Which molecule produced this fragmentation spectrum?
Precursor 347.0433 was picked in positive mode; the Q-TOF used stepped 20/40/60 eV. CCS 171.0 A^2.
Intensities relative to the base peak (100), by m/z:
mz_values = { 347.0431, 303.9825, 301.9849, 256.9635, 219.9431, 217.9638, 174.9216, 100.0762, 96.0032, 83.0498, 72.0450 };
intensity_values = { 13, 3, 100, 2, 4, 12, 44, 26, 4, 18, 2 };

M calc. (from [M+H]+): 347.0433 - 1.0073 = 346.0360 Da
Elemental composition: C13H19BrN2O2S, +2.8 ppm, RDBE 5.
Subformula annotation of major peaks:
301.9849 C11H13BrNO2S+, loss of dimethylamine or ethylamine (C2H7N)
219.9431 C6H7BrNOS+, loss of C7H13NO
217.9638 C7H9BrNS+, loss of C6H11NO2
174.9216 C5H4BrS+, loss of C8H16N2O2
100.0762 C5H10NO+, loss of C8H10BrNOS
83.0498 C5H7O+, loss of C8H13BrN2OS
Substructures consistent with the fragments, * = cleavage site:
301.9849 *C(C(=O)NCC1CCCO1)c1cc(Br)cs1
219.9431 *NC(=O)C(*)c1cc(Br)cs1
217.9638 *C(c1cc(Br)cs1)N(C)C
174.9216 *C(*)c1cc(Br)cs1
These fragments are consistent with 2-(4-bromothiophen-2-yl)-2-(dimethylamino)-N-[(oxolan-2-yl)methyl]acetamide, C13H19BrN2O2S (CN(C)C(C(=O)NCC1CCCO1)c1cc(Br)cs1).
